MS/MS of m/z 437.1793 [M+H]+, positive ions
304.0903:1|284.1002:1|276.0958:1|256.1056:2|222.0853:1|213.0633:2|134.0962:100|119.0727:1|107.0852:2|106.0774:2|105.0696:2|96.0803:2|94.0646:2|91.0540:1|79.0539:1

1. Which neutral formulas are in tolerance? C21H23F3N4O3 (-0.5 ppm), C17H33N4O3PS2 (-2.6 ppm), C14H30ClFN4O8 (-3.7 ppm); 99 CHNOPSFCl formulas within 5 ppm
2. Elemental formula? C21H23F3N4O3
3. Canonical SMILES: Cc1ccc(N2CC(C(=O)N3CCC(c4nnc(C(F)(F)F)o4)CC3)CC2=O)cc1C
4. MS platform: Orbitrap ID-X
5. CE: NCE 60%
